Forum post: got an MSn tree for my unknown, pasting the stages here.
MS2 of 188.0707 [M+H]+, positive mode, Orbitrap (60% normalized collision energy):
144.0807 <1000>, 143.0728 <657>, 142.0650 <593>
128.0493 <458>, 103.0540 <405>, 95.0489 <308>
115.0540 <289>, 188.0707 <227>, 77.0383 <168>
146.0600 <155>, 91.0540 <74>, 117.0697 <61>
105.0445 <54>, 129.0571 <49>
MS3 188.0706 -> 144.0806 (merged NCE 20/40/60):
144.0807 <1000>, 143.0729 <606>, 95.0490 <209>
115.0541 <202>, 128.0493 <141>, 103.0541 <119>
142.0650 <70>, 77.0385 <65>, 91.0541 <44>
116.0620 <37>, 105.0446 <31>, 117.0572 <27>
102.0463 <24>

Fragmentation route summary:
C11H10NO2+ -(CO2)-> C10H10N+
1. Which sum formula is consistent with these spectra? C11H9NO2
2. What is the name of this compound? 2-methylquinoline-6-carboxylic acid
3. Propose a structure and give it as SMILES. Cc1ccc2cc(C(=O)O)ccc2n1
